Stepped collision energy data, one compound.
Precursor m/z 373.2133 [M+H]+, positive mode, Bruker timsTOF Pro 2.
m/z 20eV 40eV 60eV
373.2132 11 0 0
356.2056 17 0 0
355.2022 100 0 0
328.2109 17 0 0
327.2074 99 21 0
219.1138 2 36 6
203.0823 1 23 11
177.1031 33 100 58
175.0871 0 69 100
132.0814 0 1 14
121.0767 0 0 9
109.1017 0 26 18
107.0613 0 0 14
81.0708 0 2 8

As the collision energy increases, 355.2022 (C21H27N2O3+) gives way to 175.0871 (C10H11N2O+) as the dominant ion.
Suggest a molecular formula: C21H28N2O4. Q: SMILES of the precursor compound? CC(CC(=O)O)(C(=O)Nc1ccc(N2CCCC2=O)cc1)C1CCCCC1.
